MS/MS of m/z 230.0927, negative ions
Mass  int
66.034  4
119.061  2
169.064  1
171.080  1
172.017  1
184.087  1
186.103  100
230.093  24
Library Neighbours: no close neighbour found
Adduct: [M-H]-
Candidate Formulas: C7H14ClN7 (+0.2 ppm), C9H17ClF3N (-0.8 ppm), C7H13F4N3O (+2.2 ppm), C12H13N3O2 (-3.5 ppm)
Formula: C12H13N3O2
Rdbe: 8
Groups: carboxylic acid, pyridine, pyrazole
Smiles: Cc1cnc2c(c1)c(C1CC1)nn2CC(=O)O
Instrument: Orbitrap ID-X
Collision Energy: NCE 15
